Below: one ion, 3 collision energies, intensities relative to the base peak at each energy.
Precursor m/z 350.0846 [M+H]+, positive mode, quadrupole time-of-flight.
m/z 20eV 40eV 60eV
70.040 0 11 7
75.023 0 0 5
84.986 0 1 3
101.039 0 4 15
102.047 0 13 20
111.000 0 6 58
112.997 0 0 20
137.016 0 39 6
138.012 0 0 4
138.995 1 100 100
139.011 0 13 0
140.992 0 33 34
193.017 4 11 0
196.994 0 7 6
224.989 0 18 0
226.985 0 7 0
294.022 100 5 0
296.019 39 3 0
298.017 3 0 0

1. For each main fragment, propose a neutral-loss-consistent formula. 294.022 C11H9ClN5OS+; 224.989 C9H6ClN2OS+; 193.017 C9H6ClN2O+; 111.000 C6H4Cl+; 70.040 C2H4N3+
2. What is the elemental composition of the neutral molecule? C15H16ClN5OS
3. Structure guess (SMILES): CC(C)(C)n1cnnc1SCc1nnc(-c2cccc(Cl)c2)o1
